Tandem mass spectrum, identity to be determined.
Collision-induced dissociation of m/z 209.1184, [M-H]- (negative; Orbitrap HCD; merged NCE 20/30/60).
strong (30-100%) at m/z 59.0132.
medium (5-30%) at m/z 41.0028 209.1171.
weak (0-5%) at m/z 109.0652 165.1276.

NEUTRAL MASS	210.1256
PRECURSOR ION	C12H17O3-
FRAGMENTS	59.0132 C2H3O2-; 41.0028 C2HO-
DIAGNOSTIC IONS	59.0132 = acetate or sugar cross-ring ion
FORMULA	C12H18O3
RDBE	4
CLASS	Fatty Acyls
NP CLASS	Fatty acids / Octadecanoids / Jasmonic acids
GROUPS	carboxylic acid, ketone
SMILES	CCC=CCC1C(=O)CCC1CC(=O)O
NAME	Jasmonic acid
REPORTED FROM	Vicia faba, Arabidopsis thaliana, Lasiodiplodia theobromae, Oryza officinalis and 12 more
